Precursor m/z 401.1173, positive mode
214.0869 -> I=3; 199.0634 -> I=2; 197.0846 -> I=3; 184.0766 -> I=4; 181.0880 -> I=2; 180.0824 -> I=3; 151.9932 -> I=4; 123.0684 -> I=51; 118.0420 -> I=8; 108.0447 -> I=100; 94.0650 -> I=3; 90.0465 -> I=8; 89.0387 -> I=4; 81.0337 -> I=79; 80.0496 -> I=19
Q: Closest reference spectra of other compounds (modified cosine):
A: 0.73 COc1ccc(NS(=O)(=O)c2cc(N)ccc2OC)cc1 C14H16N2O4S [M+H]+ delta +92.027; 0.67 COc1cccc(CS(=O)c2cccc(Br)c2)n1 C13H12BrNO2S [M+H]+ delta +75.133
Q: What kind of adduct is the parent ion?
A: [M+H]+
Q: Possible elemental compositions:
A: C20H20N2O5S (+1.8 ppm), C9H20ClF3N6O6 (+3.8 ppm), C23H22ClFOS (+9.1 ppm); 193 CHNOPSFCl formulas within 10 ppm
Q: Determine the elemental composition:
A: C20H20N2O5S
Q: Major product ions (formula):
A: 123.0684 C7H9NO+; 108.0447 C6H6NO+; 81.0337 C5H5O+
Q: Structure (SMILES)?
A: COc1ccccc1NS(=O)(=O)c1cc(C(=O)NCc2ccco2)ccc1C
Q: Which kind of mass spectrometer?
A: Bruker timsTOF Pro 2
Q: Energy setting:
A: 60 eV
Q: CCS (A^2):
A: 189.8
